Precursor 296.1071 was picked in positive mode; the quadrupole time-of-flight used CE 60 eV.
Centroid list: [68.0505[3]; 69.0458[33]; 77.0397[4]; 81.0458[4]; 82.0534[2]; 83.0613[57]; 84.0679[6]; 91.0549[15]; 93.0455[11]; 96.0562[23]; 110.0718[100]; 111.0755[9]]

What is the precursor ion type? [M+H]+
Monoisotopic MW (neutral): 295.0991
Precursor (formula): C13H18N3O3S+
Determine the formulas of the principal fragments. 110.0718 C5H8N3+, 96.0562 C4H6N3+, 91.0549 C7H7+, 83.0613 C4H7N2+, 69.0458 C3H5N2+
Deduce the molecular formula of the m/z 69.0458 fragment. C3H5N2+
What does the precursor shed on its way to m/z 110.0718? C8H10O3S
Diagnostic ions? 77.0397 = phenyl
Determine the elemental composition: C13H17N3O3S
Unsaturation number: 7
Which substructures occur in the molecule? methoxy, aniline nitrogen, sulfonamide, benzene ring, pyrazole
Structure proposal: COc1ccc(C)cc1S(=O)(=O)N(C)c1cnn(C)c1
